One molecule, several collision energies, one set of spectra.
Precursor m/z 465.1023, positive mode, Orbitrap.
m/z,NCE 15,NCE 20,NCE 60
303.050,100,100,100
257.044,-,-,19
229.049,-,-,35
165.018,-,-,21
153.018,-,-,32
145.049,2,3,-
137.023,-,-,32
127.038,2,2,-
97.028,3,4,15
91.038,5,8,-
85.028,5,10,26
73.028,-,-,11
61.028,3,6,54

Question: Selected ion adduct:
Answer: [M+H]+
Question: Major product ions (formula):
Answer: 303.050 C15H11O7+; 257.044 C14H9O5+; 165.018 C8H5O4+; 153.018 C7H5O4+; 97.028 C5H5O2+; 85.028 C4H5O2+; 73.028 C3H5O2+; 61.028 C2H5O2+
Question: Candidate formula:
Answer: C21H20O12
Question: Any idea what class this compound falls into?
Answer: Flavonoids / Flavonoid glycosides
Question: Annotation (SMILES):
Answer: O=c1c(OC2OC(CO)C(O)C(O)C2O)c(-c2ccc(O)c(O)c2)oc2cc(O)cc(O)c12
